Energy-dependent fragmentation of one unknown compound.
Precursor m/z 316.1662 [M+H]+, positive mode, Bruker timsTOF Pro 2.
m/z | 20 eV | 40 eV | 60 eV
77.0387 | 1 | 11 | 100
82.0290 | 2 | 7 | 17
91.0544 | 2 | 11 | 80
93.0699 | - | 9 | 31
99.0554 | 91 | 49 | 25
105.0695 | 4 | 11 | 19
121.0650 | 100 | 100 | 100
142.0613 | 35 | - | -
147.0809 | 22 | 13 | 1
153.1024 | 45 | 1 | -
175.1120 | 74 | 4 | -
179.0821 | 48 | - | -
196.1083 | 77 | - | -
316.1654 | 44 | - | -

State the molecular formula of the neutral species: C17H21N3O3
Elucidated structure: Cc1ccc(CNC(=O)NCc2ccon2)c(OCC2CC2)c1
Compound: 1-{[2-(cyclopropylmethoxy)-4-methylphenyl]methyl}-3-[(1,2-oxazol-3-yl)methyl]urea
